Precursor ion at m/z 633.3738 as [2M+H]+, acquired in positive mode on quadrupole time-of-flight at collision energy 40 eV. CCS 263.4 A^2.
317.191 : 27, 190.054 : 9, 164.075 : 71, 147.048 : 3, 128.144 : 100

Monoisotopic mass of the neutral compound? 316.1821. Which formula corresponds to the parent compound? C15H28N2O3S. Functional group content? sulfone, urea. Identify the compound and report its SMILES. O=S1(=O)CC(NC(=O)NC2CC2CC(C)(C)C)CCC1C.
